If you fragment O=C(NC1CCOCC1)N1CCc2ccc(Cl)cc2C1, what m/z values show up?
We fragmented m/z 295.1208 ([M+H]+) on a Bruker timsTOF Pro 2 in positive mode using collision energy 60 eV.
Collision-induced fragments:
103.0546=25 <C8H7+>
114.0464=22 <C9H6+>
115.0550=73 <C9H7+>
116.0623=79 <C9H8+>
130.0654=48 <C9H8N+>
132.0578=25
140.0502=83 <C10H6N+>
141.0579=100 <C10H7N+>
149.0146=19 <C9H6Cl+>
159.0687=48
176.0268=74 <C10H7ClN+>
Collision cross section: 170.9
